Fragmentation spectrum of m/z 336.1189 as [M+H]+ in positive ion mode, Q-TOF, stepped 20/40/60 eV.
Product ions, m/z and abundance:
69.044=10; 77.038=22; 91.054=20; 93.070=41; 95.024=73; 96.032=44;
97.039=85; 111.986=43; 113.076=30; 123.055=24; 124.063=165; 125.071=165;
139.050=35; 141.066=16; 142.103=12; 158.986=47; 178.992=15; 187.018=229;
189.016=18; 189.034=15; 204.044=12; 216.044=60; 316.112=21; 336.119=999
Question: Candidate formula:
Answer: C13H19F2N3O3S
Question: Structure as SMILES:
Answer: O=S(=O)(NCC1CCCCC1(F)F)c1cnn2c1OCCC2
